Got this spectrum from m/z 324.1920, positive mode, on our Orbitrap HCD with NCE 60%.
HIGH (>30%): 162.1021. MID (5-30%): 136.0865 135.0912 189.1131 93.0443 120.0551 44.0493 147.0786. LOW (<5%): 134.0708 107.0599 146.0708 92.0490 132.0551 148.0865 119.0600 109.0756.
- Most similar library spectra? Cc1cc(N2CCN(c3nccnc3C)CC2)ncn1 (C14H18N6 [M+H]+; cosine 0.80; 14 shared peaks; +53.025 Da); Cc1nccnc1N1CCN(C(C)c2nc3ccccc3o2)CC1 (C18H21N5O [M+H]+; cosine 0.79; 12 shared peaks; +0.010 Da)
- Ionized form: [M+H]+
- Give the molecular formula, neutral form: C17H21N7
- Fragment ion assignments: 189.1131 C10H13N4+; 162.1021 C9H12N3+; 147.0786 C8H9N3+; 136.0865 C7H10N3+; 135.0912 C8H11N2+; 120.0551 C6H6N3+; 93.0443 C5H5N2+; 44.0493 C2H6N+
- Proposed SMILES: Cc1cc(N2CCN(c3ncncc3C)CC2)n2nc(C)cc2n1
